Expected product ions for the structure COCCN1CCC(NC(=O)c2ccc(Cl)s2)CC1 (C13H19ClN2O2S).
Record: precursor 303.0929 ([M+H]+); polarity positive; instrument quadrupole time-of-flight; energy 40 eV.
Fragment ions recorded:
big peaks, 30-100% | 142.1230 [C8H16NO+],144.9514 [C5H2ClOS+]
mid-size peaks, 5-30% | 82.0654 [C5H8N+],84.0812 [C5H10N+],88.0760 [C4H10NO+],98.0965 [C6H12N+],110.0968 [C7H12N+],114.0917 [C6H12NO+],140.1074 [C8H14NO+],228.0253 [C10H11ClNOS+]
small peaks, 0-5% | 112.1121 [C7H14N+],199.9939 [C8H7ClNOS+],214.0093 [C9H9ClNOS+],271.0657 [C12H16ClN2OS+]
